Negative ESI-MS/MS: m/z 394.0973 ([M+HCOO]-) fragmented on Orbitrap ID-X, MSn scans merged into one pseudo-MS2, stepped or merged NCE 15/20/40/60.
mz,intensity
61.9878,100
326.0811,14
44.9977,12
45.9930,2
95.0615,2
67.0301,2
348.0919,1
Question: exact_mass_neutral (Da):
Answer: 349.0997
Question: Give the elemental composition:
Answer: C18H15N5OS
Question: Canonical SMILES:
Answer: Cc1ccccc1C(=O)NCc1nnc2ccc(-c3ccsc3)nn12
